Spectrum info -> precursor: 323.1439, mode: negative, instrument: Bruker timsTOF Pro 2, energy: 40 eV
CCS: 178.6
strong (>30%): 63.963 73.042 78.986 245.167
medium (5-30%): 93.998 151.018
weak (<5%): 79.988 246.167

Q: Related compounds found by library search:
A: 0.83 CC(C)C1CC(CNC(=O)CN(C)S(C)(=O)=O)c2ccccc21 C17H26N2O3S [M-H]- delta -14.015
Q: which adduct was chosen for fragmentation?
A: [M-H]-
Q: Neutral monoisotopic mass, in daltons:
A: 324.1508
Q: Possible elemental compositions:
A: C16H24N2O3S (+1.3 ppm), C13H23ClF2N4O (-5.1 ppm), C18H25ClO3 (+6.0 ppm), C11H22F2N6OS (-9.9 ppm); 40 CHNOPSFCl formulas within 10 ppm
Q: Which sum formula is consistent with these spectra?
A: C16H24N2O3S
Q: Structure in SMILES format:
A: CC(C)c1ccc2c(c1)C(NC(=O)CNS(C)(=O)=O)CCC2
Q: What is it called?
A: 2-methanesulfonamido-N-[(1R)-7-(propan-2-yl)-1,2,3,4-tetrahydronaphthalen-1-yl]acetamide
